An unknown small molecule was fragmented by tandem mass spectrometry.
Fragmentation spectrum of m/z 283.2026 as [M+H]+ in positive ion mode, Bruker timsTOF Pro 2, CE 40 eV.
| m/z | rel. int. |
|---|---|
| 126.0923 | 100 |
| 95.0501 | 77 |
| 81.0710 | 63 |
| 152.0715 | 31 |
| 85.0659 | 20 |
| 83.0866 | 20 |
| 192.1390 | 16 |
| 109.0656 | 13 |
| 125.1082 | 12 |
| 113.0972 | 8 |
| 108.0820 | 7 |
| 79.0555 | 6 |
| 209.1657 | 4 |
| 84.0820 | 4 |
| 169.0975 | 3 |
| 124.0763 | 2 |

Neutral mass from [M+H]+: 283.2026 - 1.0073 = 282.1953 Da.
Got 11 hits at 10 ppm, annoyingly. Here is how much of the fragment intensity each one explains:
C8H26N8OS +1.0 ppm, 23%
C15H26N2O3 +3.5 ppm, 100%
C13H23FN6 -5.3 ppm, 64%
C8H23FN8O2 +8.9 ppm, 21%
m/z 95.0501: C6H7O+ (C15H26N2O3); unassigned (C13H23FN6).
The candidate C15H26N2O3 wins on explained fragment intensity; error +3.5 ppm, RDBE 4.
Working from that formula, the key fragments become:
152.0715 C8H10NO2+, loss of C7H17NO
126.0923 C7H12NO+, loss of C8H15NO2
95.0501 C6H7O+, loss of C9H20N2O2
85.0659 C5H9O+, loss of C10H18N2O2
81.0710 C6H9+, loss of C9H18N2O3
Everything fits 3-(1-ethoxycyclopentaneamido)cyclohexane-1-carboxamide, C15H26N2O3, SMILES CCOC1(C(=O)NC2CCCC(C(N)=O)C2)CCCC1.
